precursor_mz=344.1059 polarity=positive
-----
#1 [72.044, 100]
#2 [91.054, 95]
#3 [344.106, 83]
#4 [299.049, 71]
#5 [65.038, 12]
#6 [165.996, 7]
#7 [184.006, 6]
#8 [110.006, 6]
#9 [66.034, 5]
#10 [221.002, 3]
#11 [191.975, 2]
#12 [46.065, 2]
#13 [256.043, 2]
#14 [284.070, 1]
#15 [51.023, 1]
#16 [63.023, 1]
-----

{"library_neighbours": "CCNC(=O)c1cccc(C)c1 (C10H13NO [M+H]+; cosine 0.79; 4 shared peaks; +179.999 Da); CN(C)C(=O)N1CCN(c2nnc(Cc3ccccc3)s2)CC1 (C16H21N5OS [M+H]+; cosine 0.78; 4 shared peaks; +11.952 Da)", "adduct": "[M+H]+", "formula": "C17H17N3O3S", "fragments": "299.049 C15H11N2O3S+, 221.002 C9H5N2O3S+, 165.996 C7H4NO2S+, 91.054 C7H7+, 72.044 C3H6NO+", "neutral_losses": "C2H7N (dimethylamine or ethylamine) to 299.049", "groups": "amide; benzene ring; thiophene; pyrimidine", "smiles": "Cc1c(C(=O)N(C)C)sc2[nH]c(=O)n(Cc3ccccc3)c(=O)c12", "name": "3-benzyl-N,N,5-trimethyl-2,4-dioxo-1,2,3,4-tetrahydrothieno[2,3-d]pyrimidine-6-carboxamide", "instrument": "Orbitrap ID-X, MSn scans merged into one pseudo-MS2", "collision_energy": "NCE 20/30/40/60 merged"}
